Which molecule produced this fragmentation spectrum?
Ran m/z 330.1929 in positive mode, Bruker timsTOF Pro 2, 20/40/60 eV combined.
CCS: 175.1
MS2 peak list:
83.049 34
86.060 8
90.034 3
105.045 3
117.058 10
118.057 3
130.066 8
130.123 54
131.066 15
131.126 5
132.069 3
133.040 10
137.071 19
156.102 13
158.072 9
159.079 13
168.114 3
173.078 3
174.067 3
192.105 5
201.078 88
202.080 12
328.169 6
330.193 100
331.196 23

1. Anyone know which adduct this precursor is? [M+H]+
2. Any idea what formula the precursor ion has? C17H24N5O2+
3. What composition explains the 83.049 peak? C5H7O+
4. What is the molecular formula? C17H23N5O2
5. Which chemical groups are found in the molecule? urea, pyridine, pyrazole
6. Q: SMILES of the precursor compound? CCN(CC1CCOC1)C(=O)NCc1ccnc(-n2cccn2)c1
7. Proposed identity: 3-ethyl-3-[(oxolan-3-yl)methyl]-1-{[2-(1H-pyrazol-1-yl)pyridin-4-yl]methyl}urea
